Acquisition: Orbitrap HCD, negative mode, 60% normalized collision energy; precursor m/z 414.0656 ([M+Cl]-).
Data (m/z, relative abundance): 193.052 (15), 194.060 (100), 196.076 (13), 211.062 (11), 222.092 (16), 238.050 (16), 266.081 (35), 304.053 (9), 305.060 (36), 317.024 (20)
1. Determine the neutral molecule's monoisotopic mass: 379.0975
2. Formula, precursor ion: C22H18Cl2NO3-
3. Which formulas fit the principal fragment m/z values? 266.081 C16H12NO3-, 222.092 C15H12NO-, 194.060 C13H8NO-
4. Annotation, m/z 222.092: C15H12NO-
5. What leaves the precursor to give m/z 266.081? C6H6Cl2
6. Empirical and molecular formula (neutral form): C22H18ClNO3
7. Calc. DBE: 14
8. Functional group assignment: ester; ketone; benzene ring; aryl chloride
9. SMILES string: CCOC(=O)C1=C(C)NC2=C(C(=O)c3ccccc32)C1c1cccc(Cl)c1
